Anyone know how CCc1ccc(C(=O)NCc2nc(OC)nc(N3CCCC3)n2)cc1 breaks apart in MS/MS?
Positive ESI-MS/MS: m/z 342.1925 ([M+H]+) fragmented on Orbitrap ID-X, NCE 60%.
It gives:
69.0443 4
79.0538 8
103.0538 5
105.0695 7
111.0913 12
123.0800 7
133.0643 100
133.0756 14
136.0865 3
